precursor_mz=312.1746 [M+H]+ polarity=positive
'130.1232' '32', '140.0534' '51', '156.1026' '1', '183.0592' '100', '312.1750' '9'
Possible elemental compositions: C15H25N3O2S (+1.8 ppm), C12H24ClF2N5 (-4.8 ppm), C17H26ClNO2 (+6.8 ppm), C10H23F2N7S (-9.8 ppm); 25 CHNOPSFCl formulas within 10 ppm. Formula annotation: C15H25N3O2S. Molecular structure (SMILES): CCc1cnc(C(C)NC(=O)N2CCOC(C)(CC)C2)s1. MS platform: Bruker timsTOF Pro 2. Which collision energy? 20 eV. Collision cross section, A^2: 175.1.
